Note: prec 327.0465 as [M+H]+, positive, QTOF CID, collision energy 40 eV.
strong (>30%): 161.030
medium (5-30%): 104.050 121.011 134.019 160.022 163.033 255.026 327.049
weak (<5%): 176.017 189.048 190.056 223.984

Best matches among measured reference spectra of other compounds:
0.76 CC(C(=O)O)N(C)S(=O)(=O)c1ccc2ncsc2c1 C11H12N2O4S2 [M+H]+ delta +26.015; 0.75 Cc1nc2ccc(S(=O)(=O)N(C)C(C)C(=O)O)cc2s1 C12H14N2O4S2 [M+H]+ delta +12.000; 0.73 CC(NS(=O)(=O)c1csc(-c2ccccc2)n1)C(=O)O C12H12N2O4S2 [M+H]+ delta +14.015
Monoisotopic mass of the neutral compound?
326.0395
Which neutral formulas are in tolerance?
C13H14N2O4S2 (-0.8 ppm), C11H16FO6PS (+0.9 ppm), C11H13F3N2O2S2 (+6.7 ppm), C11H11FN6OS2 (-8.5 ppm); 107 CHNOPSFCl formulas within 10 ppm
What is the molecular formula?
C13H14N2O4S2
Precursor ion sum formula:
C13H15N2O4S2+
Annotate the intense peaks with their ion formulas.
255.026 C10H11N2O2S2+, 223.984 C9H6NO2S2+, 161.030 C9H7NS+, 160.022 C9H6NS+
What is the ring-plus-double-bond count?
8
Annotated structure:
CC(C(=O)O)N(C)S(=O)(=O)c1csc(-c2ccccc2)n1
